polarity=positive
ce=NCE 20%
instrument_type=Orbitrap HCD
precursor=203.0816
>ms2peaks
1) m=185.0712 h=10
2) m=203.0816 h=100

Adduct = [M+H]+
Neutral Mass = 202.0742
Formula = C11H10N2O2
Neutral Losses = H2O (water) to 185.0712
Smiles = Cc1cc(C(=O)O)nn1-c1ccccc1
Name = 5-methyl-1-phenyl-1H-pyrazole-3-carboxylic acid
